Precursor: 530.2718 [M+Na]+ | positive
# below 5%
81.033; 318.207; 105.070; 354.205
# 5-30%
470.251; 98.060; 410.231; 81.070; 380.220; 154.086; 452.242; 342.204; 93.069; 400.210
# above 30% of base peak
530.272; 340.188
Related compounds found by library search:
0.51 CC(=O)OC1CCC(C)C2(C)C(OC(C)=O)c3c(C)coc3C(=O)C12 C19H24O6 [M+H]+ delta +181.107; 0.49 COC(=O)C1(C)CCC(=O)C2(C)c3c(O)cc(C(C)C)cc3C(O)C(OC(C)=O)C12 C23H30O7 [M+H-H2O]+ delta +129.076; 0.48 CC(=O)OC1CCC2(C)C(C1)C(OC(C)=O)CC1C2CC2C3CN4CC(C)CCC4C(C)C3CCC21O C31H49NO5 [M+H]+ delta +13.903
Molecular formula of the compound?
C27H41NO8
Write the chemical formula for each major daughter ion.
470.251 C25H37NNaO6+; 340.188 C19H27NNaO3+; 98.060 C5H8NO+
What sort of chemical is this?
Lipids and lipid-like molecules > Fatty Acyls
Where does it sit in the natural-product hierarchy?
Fatty acids > Fatty amides > N-acyl amines
Q: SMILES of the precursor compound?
CC(=O)OC(C)C=CC(=O)NC1CC(C)C(CC=C(C)C=CC2OC(C)(O)CC3(CO3)C2O)OC1C
Natural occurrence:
Burkholderia thailandensis
Instrument:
Orbitrap ID-X, MSn scans merged into one pseudo-MS2
CE:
stepped or merged NCE 20/40/45/60
